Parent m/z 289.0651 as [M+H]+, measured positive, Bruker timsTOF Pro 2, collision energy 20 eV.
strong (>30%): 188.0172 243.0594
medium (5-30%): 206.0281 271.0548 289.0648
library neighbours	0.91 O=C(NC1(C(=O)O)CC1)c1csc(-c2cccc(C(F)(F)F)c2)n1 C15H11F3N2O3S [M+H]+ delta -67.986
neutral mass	288.0569
formula	C14H12N2O3S
fragments	271.0548 C14H11N2O2S+; 243.0594 C13H11N2OS+; 188.0172 C10H6NOS+
neutral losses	H2O (water) to 271.0548, CH2O2 (formic acid (or H2O + CO)) to 243.0594
smiles	O=C(NC1(C(=O)O)CC1)c1csc(-c2ccccc2)n1
